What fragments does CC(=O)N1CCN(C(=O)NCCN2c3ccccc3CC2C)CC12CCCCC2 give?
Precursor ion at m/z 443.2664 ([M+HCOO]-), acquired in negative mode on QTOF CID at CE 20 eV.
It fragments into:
major (over 30%):
195.1522; 397.2600
moderate (5 to 30%):
195.1462; 395.2435; 397.2549
minor (up to 5%):
398.1246
